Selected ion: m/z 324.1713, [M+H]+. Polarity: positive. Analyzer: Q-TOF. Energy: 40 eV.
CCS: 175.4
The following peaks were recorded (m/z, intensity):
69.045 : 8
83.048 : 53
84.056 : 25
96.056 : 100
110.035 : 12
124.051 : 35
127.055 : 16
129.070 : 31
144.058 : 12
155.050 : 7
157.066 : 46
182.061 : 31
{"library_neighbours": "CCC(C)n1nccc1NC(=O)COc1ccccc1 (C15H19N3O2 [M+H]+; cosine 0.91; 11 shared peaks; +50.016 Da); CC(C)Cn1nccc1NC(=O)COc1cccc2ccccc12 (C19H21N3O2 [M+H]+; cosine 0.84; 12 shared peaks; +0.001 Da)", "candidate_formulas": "C19H21N3O2 (+2.0 ppm), C15H27ClFNO3 (-7.2 ppm), C17H20F3N3 (+9.6 ppm); 28 CHNOPSFCl formulas within 10 ppm", "formula": "C19H21N3O2", "fragments": "182.061 C12H8NO+; 157.066 C11H9O+; 129.070 C10H9+; 127.055 C10H7+; 124.051 C5H6N3O+; 110.035 C4H4N3O+; 96.056 C4H6N3+; 84.056 C3H6N3+", "rdbe": "11", "smiles": "c1(NC(=O)COc2ccc3ccccc3c2)ccnn1CC(C)C", "name": "N-[1-(2-methylpropyl)-1H-pyrazol-5-yl]-2-(naphthalen-2-yloxy)acetamide"}
